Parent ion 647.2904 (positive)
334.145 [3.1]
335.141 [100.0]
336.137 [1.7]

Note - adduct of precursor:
[2M+Na]+
Assigned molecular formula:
C15H24N2O3S
Best-matching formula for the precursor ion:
C30H48N4NaO6S2+
Instrument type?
Bruker timsTOF Pro 2
CE:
20 eV
Collision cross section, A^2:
242.9
